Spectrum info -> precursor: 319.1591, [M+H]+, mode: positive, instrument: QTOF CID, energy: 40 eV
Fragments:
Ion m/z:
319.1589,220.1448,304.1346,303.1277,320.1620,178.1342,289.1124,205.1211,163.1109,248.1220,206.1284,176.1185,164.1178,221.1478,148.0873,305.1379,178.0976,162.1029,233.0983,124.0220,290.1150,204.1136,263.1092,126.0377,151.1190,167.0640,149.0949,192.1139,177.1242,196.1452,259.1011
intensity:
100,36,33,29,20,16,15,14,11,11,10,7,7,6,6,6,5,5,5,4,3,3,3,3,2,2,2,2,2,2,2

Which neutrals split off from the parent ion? CH3 (a methyl radical) to 304.1346
Which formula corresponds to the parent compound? C16H22N4OS
SMILES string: Cc1csc(C2CN(c3cc(C(C)(C)C)ncn3)CCO2)n1
